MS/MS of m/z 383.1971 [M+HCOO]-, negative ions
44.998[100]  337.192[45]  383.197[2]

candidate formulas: C11H24F2N8O2 (-0.4 ppm), C16H27ClN6 (+1.0 ppm), C21H26N2O2 (-1.6 ppm); 15 CHNOPSFCl formulas within 5 ppm
formula: C21H26N2O2
neutral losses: CH2O2 (formic acid from the adduct) to 337.192
smiles: Cc1ccccc1CCC(=O)NC(c1cccnc1)C1CCOCC1
instrument: Orbitrap ID-X
collision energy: NCE 15
